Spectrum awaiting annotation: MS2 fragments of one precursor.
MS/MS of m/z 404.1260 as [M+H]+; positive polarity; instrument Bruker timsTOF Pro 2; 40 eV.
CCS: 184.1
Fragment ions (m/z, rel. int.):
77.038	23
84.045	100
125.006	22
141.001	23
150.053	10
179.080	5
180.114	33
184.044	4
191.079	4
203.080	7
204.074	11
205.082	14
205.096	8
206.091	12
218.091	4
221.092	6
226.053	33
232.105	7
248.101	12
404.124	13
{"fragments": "248.101 C10H13F3N3O+, 226.053 C10H12NO3S+, 206.091 C8H11F3N3+, 205.096 C9H12F3N2+, 204.074 C8H9F3N3+, 141.001 C6H5O2S+, 84.045 C4H6NO+, 77.038 C6H5+", "formula": "C17H20F3N3O3S", "rdbe": "8", "smiles": "Cc1nn(CC(F)(F)F)c(C)c1C1COCCN1S(=O)(=O)c1ccccc1"}
